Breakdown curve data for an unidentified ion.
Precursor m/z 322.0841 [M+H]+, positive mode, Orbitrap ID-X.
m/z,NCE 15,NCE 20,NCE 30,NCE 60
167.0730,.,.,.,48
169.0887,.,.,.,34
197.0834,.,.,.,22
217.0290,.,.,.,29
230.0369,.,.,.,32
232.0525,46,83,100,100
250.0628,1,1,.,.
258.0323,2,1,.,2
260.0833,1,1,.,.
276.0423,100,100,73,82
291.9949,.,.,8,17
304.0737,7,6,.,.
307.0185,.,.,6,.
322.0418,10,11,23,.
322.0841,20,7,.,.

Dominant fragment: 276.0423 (C14H11ClNO3+) at low energy, 232.0525 (C13H11ClNO+) at high energy.
Determine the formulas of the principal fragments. 276.0423 C14H11ClNO3+, 232.0525 C13H11ClNO+, 230.0369 C13H9ClNO+, 197.0834 C13H11NO+, 169.0887 C12H11N+, 167.0730 C12H9N+. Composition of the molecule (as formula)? C16H16ClNO4. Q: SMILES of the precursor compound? CCOC(=O)c1cc(-c2cc(Cl)ccc2C(=O)O)n(C)c1C.
